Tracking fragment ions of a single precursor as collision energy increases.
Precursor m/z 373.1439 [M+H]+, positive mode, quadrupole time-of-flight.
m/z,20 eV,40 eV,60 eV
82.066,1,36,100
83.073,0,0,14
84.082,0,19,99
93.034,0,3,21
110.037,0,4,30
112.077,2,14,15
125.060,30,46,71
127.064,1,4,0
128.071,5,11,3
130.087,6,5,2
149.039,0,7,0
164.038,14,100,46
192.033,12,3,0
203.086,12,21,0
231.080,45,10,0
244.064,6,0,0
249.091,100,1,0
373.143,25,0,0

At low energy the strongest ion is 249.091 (C9H17N2O4S+), but at high energy 82.066 (C5H8N+) outgrows it.
1. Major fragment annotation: 249.091 C9H17N2O4S+, 231.080 C9H15N2O3S+, 192.033 C6H10NO4S+, 164.038 C5H10NO3S+, 128.071 C6H10NO2+, 125.060 C7H9O2+, 112.077 C6H10NO+, 110.037 C6H6O2+
2. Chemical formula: C16H24N2O6S
3. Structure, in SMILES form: COc1cccc(OC(C)CNS(=O)(=O)N2CCC(C(=O)O)CC2)c1
4. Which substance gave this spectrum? 1-{[2-(3-methoxyphenoxy)propyl]sulfamoyl}piperidine-4-carboxylic acid
